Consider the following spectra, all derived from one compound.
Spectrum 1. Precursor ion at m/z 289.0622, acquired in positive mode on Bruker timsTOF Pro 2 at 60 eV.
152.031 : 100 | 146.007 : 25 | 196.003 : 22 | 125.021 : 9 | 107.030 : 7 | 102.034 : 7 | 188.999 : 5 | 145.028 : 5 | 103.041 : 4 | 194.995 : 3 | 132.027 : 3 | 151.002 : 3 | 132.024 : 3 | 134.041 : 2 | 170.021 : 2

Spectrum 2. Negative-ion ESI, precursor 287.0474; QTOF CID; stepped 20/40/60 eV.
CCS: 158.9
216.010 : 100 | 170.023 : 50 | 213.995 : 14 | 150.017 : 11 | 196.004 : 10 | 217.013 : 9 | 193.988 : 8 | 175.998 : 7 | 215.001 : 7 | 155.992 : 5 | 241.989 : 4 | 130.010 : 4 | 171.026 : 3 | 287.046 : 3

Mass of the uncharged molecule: 288.0549 from 289.0622 as [M+H]+; 288.0547 from 287.0474 as [M-H]-.
FORMULA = C12H11F3N2OS
FRAGMENTS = from the [M+H]+ precursor, 196.003 C9H4F2NS+; 194.995 C9H3F2NS+; 188.999 C8H4F3S+; 103.041 C7H5N+; 102.034 C7H4N+
SMILES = CCNC(=O)CSc1ccc(C#N)c(C(F)(F)F)c1
